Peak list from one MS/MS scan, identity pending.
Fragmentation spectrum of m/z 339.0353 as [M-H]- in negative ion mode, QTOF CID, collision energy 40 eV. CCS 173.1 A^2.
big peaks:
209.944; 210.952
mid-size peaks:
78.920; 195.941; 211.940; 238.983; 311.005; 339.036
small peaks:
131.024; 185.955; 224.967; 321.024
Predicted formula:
C14H17BrN2O3
Library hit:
3-{2-[(5-bromo-1,3-benzoxazol-2-yl)amino]ethyl}oxan-3-ol
Can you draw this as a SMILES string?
OC1(CCNc2nc3cc(Br)ccc3o2)CCCOC1
